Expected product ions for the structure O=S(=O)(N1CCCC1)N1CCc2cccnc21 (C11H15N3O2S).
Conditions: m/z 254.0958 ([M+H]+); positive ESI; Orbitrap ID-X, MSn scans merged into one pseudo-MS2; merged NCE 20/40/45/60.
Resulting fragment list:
65.0385: 26; 92.0494: 17 [C6H6N+]; 93.0571: 40 [C6H7N+]; 110.0599: 10; 119.0602: 91 [C7H7N2+]; 120.0679: 47 [C7H8N2+]; 121.0759: 25 [C7H9N2+]; 254.0958: 100 [C11H16N3O2S+]
